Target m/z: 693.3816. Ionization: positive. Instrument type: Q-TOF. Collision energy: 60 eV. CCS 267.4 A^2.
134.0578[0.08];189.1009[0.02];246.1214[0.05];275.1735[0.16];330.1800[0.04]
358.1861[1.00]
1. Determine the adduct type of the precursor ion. [2M+Na]+
2. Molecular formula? C16H25N5O3
3. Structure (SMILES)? CCC1(CC)CNC(=O)C1NC(=O)c1cn(C2CCOCC2)nn1
